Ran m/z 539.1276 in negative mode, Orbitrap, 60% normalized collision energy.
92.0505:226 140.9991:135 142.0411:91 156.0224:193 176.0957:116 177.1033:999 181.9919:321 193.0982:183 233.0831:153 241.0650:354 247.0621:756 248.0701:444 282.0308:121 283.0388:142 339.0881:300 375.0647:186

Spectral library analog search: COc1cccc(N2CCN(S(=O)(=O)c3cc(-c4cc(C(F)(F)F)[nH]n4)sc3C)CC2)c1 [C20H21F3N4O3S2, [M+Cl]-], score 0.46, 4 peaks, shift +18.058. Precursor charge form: [M-H]-. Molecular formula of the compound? C25H25ClN6O4S. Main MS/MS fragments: 241.0650 C10H13N2O3S-, 181.9919 C7H4NO3S-, 177.1033 C10H13N2O-. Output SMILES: COc1ccc(Cl)c(Nc2nc3ccccc3nc2NS(=O)(=O)c2cccc(NC(=O)C(C)(C)N)c2)c1. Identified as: Pilaralisib.
